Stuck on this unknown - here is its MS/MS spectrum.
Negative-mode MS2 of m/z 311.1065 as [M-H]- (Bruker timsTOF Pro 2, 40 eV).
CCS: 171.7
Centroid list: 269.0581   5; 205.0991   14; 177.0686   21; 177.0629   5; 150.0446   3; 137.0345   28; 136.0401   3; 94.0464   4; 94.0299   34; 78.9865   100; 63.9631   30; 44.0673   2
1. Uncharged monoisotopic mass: 312.1144
2. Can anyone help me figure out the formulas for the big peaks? 205.0991 C11H13N2O2-; 137.0345 C6H5N2O2-; 94.0299 C5H4NO-; 78.9865 CH3O2S-; 63.9631 O2S-
3. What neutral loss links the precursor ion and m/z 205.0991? C3H6O2S
4. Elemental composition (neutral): C14H20N2O4S
5. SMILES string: CC1(NC(=O)c2cccnc2OC(C)C)CCS(=O)(=O)C1
6. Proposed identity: N-(3-methyl-1,1-dioxo-1lambda6-thiolan-3-yl)-2-(propan-2-yloxy)pyridine-3-carboxamide
